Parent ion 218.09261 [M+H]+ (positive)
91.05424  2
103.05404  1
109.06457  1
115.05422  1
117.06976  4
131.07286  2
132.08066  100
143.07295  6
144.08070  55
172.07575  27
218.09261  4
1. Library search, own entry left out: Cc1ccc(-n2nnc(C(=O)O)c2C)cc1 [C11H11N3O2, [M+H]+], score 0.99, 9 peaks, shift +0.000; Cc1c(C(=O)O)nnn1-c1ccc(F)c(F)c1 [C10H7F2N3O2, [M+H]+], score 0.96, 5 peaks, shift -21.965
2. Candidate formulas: C11H11N3O2 (+1.0 ppm), C6H14F3N3S (-3.3 ppm), C8H15ClF3N (+3.8 ppm), C8H12FN3O3 (-4.3 ppm), C6H12ClN7 (+4.9 ppm)
3. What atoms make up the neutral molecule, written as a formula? C11H11N3O2
4. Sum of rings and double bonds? 8
5. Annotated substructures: carboxylic acid, benzene ring
6. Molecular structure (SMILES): Cc1cccc(-n2nnc(C(=O)O)c2C)c1
7. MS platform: Orbitrap ID-X
8. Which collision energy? 30% (normalized)
